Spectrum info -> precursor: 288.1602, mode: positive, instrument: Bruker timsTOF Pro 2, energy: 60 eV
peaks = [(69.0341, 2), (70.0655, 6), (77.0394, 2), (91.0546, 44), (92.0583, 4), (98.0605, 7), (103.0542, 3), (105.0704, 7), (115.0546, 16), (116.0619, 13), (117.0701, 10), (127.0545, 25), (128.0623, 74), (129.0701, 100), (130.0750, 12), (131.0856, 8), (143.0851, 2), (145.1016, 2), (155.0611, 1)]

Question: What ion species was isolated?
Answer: [M+H]+
Question: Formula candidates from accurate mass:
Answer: C8H23FN5O3P (+2.3 ppm), C17H21NO3 (+2.7 ppm), C15H23F2NS (+3.5 ppm), C7H22FN7O2S (-3.7 ppm), C12H21F4NO2 (+7.2 ppm); 17 CHNOPSFCl formulas within 10 ppm
Question: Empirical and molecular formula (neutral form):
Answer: C17H21NO3
Question: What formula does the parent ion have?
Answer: C17H22NO3+
Question: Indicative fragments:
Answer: 91.0546 = benzyl/tropylium; 70.0655 = pyrrolinium (proline/pyrrolidine immonium)
Question: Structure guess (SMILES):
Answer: O=C(O)C1CCN(C(=O)CC2CCc3ccccc3C2)C1
